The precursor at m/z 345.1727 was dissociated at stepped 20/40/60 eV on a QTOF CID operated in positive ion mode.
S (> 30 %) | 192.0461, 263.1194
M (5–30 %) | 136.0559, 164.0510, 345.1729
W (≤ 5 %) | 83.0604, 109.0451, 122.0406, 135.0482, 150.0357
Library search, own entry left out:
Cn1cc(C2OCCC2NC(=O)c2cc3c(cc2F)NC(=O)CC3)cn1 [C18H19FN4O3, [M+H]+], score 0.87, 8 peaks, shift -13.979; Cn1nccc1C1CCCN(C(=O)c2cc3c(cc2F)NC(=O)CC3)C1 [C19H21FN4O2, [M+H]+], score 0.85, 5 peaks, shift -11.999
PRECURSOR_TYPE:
[M+H]+
What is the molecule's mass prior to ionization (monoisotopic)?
344.1649
Molecular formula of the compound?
C18H21FN4O2
Can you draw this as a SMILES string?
Cc1nccn1CC(C)CNC(=O)c1cc2c(cc1F)NC(=O)CC2
